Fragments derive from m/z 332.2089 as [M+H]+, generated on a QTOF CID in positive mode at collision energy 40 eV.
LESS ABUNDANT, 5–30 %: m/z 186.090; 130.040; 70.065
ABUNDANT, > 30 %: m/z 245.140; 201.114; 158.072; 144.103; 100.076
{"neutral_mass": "331.2008", "precursor_ion": "C17H26N5O2+", "fragments": "245.140 C13H17N4O+; 201.114 C11H13N4+; 158.072 C9H8N3+; 144.103 C7H14NO2+; 130.040 C7H4N3+; 100.076 C5H10NO+; 70.065 C4H8N+", "neutral_losses": "C4H9NO (morpholine) to 245.140", "diagnostic_ions": "100.076 = methylene-morpholinium", "formula": "C17H25N5O2", "rdbe": "8", "groups": "alcohol, tertiary amine, nitrile, pyridine, piperazine, morpholine", "name": "5-{4-[2-hydroxy-3-(morpholin-4-yl)propyl]piperazin-1-yl}pyridine-2-carbonitrile", "smiles": "N#Cc1ccc(N2CCN(CC(O)CN3CCOCC3)CC2)cn1"}
